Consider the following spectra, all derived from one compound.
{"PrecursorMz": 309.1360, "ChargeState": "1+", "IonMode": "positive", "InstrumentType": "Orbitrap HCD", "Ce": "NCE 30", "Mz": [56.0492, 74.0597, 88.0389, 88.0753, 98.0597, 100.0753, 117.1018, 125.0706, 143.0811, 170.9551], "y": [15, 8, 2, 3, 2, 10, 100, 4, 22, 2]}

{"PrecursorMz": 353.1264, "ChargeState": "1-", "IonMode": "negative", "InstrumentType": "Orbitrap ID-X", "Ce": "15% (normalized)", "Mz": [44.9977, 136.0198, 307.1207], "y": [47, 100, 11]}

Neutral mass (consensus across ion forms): 308.1287 from 309.1360 as [M+H]+; 308.1282 from 353.1264 as [M+HCOO]-
FORMULA: C14H17FN4O3
FRAGMENTS: from the [M+H]+ precursor, 143.0811 C6H11N2O2+, 117.1018 C5H13N2O+, 100.0753 C5H10NO+, 74.0597 C3H8NO+, 56.0492 C3H6N+
SMILES: NCC1CN(C(=O)NCc2noc3ccc(F)cc23)CCO1
